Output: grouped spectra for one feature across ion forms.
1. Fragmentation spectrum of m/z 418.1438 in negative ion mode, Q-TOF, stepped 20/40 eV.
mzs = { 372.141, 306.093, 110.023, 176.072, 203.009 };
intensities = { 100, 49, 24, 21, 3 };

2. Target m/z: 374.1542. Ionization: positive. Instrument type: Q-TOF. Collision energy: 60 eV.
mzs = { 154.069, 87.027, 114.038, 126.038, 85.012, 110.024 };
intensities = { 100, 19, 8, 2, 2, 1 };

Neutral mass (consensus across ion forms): 373.1456 from 418.1438 as [M+HCOO]-, 373.1469 from 374.1542 as [M+H]+
1. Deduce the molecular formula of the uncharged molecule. C19H23N3O3S
2. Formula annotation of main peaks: from the [M+HCOO]- precursor, 372.141 C19H22N3O3S-, 306.093 C14H16N3O3S-, 176.072 C10H10NO2-, 110.023 C5H4NO2-
3. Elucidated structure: Cc1nc(C(C)(C)NC(=O)CN2C(=O)C3C4C=CC(C4)C3C2=O)sc1C
